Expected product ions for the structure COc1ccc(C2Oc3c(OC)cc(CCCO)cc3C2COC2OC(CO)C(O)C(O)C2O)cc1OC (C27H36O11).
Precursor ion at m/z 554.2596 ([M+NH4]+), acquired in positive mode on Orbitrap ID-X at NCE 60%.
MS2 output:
151.0754 100, 165.0912 67, 150.0676 28, 241.1228 24, 189.0913 21, 163.0755 21, 267.1382 19, 137.0598 18, 161.0599 16, 267.1021 16, 157.0648 15, 85.0282 14, 105.0696 14, 129.0698 14, 175.0756 12, 209.0967 12
